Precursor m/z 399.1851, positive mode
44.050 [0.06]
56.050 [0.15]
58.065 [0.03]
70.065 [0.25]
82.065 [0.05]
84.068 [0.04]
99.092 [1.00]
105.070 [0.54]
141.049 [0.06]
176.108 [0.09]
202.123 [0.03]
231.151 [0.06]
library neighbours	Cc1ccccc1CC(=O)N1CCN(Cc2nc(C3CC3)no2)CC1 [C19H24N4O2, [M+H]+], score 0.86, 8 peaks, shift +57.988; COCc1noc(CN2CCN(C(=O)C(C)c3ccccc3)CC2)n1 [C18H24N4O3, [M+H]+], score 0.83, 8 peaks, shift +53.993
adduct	[M+H]+
formula	C21H26N4O2S
groups	amide; tertiary amine; benzene ring; piperazine; thiazole
smiles	N(C(=O)CN1CCN(C(=O)Cc2ccc(C)cc2)CC1)c1nc2c(s1)CCC2
instrument	Orbitrap ID-X
collision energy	60% (normalized)
